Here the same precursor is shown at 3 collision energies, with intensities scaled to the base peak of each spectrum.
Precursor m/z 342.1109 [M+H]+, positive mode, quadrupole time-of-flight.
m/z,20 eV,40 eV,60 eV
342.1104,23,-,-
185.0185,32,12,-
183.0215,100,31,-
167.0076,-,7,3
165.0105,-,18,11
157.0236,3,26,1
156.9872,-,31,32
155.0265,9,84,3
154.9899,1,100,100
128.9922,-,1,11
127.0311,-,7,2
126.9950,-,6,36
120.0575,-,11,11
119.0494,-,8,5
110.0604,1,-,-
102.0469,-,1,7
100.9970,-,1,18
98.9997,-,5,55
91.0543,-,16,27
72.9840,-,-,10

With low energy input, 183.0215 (C9H8ClO2+) is the prominent product ion; with high energy input, 154.9899 (C7H4ClO2+) is.
FRAGMENTS	183.0215 C9H8ClO2+; 165.0105 C9H6ClO+; 155.0265 C8H8ClO+; 154.9899 C7H4ClO2+; 126.9950 C6H4ClO+; 98.9997 C5H4Cl+; 91.0543 C7H7+
FORMULA	C16H20ClNO5
SMILES	CCOc1cc(Cl)ccc1C(=O)N1CCC(COC)(C(=O)O)C1
